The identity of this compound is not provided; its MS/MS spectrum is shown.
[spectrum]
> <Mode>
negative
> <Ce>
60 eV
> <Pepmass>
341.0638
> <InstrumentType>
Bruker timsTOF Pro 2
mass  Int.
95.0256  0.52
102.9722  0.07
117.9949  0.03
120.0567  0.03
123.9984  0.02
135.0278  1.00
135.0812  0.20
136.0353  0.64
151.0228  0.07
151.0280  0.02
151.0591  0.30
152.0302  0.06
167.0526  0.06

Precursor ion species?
[M-H]-
Mass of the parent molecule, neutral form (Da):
342.0708
What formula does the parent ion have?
C14H17N2O4S2-
Determine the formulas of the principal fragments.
136.0353 C8H8S-; 135.0278 C8H7S-; 95.0256 C4H3N2O-
Looking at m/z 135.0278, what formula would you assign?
C8H7S-
From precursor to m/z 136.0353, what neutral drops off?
C6H9N2O4S
Provide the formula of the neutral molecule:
C14H18N2O4S2
Anyone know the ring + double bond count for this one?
7
Groups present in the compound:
benzene ring
Compound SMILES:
CC(C)c1ccc(S(=O)Cc2nc(CS(C)(=O)=O)no2)cc1
